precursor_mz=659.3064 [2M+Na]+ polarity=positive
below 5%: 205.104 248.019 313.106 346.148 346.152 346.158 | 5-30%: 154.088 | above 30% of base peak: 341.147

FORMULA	C17H22N2O4
FRAGMENTS	341.147 C17H22N2NaO4+
GROUPS	ester; amide; aniline nitrogen; benzene ring
SMILES	CCOC(=O)C1(C(=O)Nc2ccc3c(c2)N(C)CCO3)CCC1
INSTRUMENT	Bruker timsTOF Pro 2
COLLISION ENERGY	60 eV
CCS	257.6
